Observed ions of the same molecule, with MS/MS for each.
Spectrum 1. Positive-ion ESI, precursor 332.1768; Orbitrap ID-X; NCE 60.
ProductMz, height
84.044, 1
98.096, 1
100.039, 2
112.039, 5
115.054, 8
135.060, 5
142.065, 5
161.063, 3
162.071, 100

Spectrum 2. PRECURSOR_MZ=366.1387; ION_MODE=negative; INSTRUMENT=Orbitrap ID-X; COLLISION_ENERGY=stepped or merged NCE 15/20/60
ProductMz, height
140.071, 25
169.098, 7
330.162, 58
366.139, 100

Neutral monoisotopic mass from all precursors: 331.1695 from 332.1768 as [M+H]+, 331.1693 from 366.1387 as [M+Cl]-.
formula	C18H22FN3O2
fragments	from the [M+Cl]- precursor, 330.162 C18H21FN3O2-, 169.098 C8H13N2O2-, 140.071 C7H10NO2-
smiles	CC(C)NC(=O)C1CC(=O)N(CCc2c[nH]c3ccc(F)cc23)C1
name	1-[2-(5-fluoro-1H-indol-3-yl)ethyl]-5-oxo-N-(propan-2-yl)pyrrolidine-3-carboxamide
